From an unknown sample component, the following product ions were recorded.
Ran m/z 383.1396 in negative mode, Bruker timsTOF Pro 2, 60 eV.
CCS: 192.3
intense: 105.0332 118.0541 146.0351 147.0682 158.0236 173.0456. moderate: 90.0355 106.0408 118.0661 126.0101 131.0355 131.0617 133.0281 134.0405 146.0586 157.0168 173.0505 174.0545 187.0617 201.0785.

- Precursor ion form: [M-H]-
- Fragment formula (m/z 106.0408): C5H4N3-
- State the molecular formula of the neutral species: C19H21ClN6O
- Unsaturation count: 12
- Which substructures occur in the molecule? amide, aniline nitrogen, benzene ring, pyrazole, aryl chloride
- Putative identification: 4-[4-(2-chlorophenyl)-1,4-diazepane-1-carbonyl]-1'-methyl-1H,1'H-3,4'-bipyrazole
- Annotated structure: N1(C(=O)c2c[nH]nc2-c2cnn(C)c2)CCCN(c2ccccc2Cl)CC1
